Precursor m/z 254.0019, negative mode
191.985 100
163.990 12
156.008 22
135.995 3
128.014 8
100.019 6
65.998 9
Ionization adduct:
[M-H]-
Formula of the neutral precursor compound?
C11H7ClFNO3
Key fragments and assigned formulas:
191.985 C9H3ClNO2-, 65.998 C3NO-
SMILES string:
Cc1onc(-c2c(F)cccc2Cl)c1C(=O)O
MS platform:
Orbitrap ID-X
Energy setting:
NCE 60%
